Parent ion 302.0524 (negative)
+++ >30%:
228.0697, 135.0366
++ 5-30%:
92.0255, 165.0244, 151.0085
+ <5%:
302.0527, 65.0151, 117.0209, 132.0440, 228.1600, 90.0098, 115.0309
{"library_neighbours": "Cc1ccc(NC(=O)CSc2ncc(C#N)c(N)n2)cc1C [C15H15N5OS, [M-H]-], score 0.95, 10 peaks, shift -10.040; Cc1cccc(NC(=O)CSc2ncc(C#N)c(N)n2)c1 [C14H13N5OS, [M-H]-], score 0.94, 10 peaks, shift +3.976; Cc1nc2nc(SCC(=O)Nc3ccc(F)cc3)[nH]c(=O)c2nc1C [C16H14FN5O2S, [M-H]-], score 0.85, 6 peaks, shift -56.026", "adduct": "[M-H]-", "formula": "C13H10FN5OS", "groups": "amide, nitrile, thioether, benzene ring, pyrimidine, aryl fluoride", "smiles": "N#Cc1cnc(SCC(=O)Nc2ccc(F)cc2)nc1N", "instrument": "Bruker timsTOF Pro 2", "collision_energy": "20/40/60 eV combined", "ccs": "162.6"}
